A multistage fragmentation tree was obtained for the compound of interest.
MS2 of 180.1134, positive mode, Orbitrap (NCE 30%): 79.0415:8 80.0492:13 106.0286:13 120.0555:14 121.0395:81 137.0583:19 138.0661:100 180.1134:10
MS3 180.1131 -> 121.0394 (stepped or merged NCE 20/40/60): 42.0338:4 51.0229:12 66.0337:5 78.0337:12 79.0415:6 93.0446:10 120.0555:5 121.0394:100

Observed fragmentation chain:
C9H14N3O+ -(C3H9N)-> C6H5N2O+
1. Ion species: [M+H]+
2. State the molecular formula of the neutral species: C9H13N3O
3. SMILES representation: C(C)(C)NNC(=O)c1ccncc1
4. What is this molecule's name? iproniazid
